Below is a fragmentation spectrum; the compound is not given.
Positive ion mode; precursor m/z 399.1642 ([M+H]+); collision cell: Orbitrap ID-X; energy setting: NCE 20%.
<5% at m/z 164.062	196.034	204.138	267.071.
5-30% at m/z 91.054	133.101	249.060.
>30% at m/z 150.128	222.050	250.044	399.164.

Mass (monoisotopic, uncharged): 398.1577
Exercise: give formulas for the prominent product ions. 250.044 C11H9FN3OS+; 249.060 C11H10FN4S+; 222.050 C10H9FN3S+; 150.128 C10H16N+; 91.054 C7H7+
Is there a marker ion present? 91.054 = benzyl/tropylium
Best-fit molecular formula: C21H23FN4OS
In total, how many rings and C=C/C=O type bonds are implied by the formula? 12
Putative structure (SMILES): CC(CCc1ccccc1)NC(=O)C(C)Sc1n[nH]c(-c2ccccc2F)n1
